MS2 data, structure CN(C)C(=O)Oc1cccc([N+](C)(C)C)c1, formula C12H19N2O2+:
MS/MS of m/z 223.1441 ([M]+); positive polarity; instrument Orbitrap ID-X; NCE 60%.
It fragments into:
strong (>30%): 72.0440
medium (5-30%): 208.1210
weak (<5%): 151.0991 150.0913
